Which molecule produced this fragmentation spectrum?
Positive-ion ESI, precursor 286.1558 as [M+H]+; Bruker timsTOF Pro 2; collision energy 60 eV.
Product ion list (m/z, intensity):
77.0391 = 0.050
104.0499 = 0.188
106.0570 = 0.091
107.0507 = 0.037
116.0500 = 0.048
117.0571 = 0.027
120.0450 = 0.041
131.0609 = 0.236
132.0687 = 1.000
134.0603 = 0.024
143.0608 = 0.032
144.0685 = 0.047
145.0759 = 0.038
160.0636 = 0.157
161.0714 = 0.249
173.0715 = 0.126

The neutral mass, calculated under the [M+H]+ assumption, is 286.1558 - 1.0073 = 285.1485 Da.
21 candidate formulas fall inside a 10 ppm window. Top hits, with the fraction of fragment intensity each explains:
C16H19N3O2 +2.8 ppm, 95%
C11H20ClN7 +5.8 ppm, 78%
C9H16FN9O +8.2 ppm, 93%
Parsimony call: C16H19N3O2 (+2.8 ppm, RDBE 9) beats C9H16FN9O, which covers the fragments equally but needs more heteroatom kinds.
Reading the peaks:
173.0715 C10H9N2O+, loss of C6H11NO
161.0714 C9H9N2O+, loss of C7H11NO
160.0636 C9H8N2O+, loss of C7H12NO
132.0687 C8H8N2+, loss of C8H12NO2
131.0609 C8H7N2+, loss of C8H13NO2
104.0499 C7H6N+, loss of C9H14N2O2
77.0391 C6H5+, loss of C10H15N3O2; phenyl
Fragment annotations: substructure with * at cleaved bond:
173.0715 *COc1cccc(-n2ccnc2)c1
161.0714 *Oc1cccc(-n2ccnc2)c1
160.0636 *Oc1cccc(-n2ccnc2)c1
77.0391 *c1cccc(*)c1
Match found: C16H19N3O2 / O=C(COc1cccc(-n2ccnc2)c1)NCC1CCC1
